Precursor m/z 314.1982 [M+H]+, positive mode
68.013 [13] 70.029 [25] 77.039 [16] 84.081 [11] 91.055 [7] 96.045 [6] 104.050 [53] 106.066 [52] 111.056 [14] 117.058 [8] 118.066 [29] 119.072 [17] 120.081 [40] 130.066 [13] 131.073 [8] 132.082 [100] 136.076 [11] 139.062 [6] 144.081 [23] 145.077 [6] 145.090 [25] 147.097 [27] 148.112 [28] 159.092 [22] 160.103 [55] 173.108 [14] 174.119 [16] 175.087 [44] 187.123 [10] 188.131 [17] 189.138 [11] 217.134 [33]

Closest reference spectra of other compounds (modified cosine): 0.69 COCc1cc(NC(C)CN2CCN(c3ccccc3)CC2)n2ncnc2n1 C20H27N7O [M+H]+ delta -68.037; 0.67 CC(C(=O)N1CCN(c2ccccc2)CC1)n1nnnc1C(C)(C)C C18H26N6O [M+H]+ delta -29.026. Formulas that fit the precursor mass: C17H23N5O (+2.1 ppm), C9H27N7O3S (+4.2 ppm), C16H27NO5 (+6.4 ppm); 17 CHNOPSFCl formulas within 10 ppm. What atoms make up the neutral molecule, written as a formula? C17H23N5O. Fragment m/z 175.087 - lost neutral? C7H13N3. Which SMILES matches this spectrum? CCC1CN(c2ccccc2)CCN1C(=O)c1cnnn1CC. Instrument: Bruker timsTOF Pro 2. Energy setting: 40 eV. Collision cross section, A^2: 179.1.
